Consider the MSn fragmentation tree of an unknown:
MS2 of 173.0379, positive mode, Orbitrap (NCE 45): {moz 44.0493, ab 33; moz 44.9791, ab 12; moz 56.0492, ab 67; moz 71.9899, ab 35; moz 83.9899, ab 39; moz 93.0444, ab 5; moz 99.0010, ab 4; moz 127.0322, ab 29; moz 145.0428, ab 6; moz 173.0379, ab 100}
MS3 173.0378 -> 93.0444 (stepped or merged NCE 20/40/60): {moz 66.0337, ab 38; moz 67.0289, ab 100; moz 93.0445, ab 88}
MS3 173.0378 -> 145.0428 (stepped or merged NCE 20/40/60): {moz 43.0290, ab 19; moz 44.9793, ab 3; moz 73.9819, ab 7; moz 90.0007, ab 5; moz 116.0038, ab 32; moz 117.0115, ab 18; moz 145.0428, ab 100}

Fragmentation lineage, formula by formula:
C6H9N2O2S+ -(CO)-> C5H9N2OS+
How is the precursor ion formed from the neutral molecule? [M+H]+. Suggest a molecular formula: C6H8N2O2S. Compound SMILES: CCNc1nc(C(=O)O)cs1.
